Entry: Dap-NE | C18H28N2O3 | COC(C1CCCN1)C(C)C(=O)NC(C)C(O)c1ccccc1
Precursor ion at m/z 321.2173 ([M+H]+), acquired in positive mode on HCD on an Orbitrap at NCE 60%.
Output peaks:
Large, above 30% of base peak: 95.085 110.096 117.069 134.096 138.091 | Medium, 5-30%: 56.049 67.054 69.033 91.054 93.069 115.054 170.117 | Small, below 5%: 55.054 70.065 82.065 114.091
